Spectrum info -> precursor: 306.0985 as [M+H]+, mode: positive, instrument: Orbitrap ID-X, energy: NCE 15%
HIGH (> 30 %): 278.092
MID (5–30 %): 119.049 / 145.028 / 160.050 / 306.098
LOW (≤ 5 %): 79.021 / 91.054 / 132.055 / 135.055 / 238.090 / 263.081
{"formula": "C16H11N5O2", "name": "N-[3-(1H-1,2,3,4-tetrazol-5-yl)phenyl]-1-benzofuran-2-carboxamide", "smiles": "c1(C(=O)Nc2cccc(-c3nn[nH]n3)c2)cc2ccccc2o1"}
